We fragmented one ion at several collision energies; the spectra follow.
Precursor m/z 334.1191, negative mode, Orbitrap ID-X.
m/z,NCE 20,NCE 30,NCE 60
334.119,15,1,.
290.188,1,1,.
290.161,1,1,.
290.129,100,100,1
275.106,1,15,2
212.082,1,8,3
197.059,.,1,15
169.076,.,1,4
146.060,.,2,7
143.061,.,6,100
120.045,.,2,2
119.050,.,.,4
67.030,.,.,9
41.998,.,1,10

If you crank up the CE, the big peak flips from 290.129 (C18H16N3O-) to 143.061 (C9H7N2-).
ADDUCT: [M-H]-
FRAGMENTS: 290.129 C18H16N3O-; 197.059 C11H7N3O-; 143.061 C9H7N2-; 41.998 CNO-
FORMULA: C19H17N3O3
SMILES: CC(NC(=O)c1ccccc1C(=O)O)c1ccc(-n2ccnc2)cc1
NAME: N-[1-(4-Imidazol-1-yl-phenyl)-ethyl]-phthalamic acid
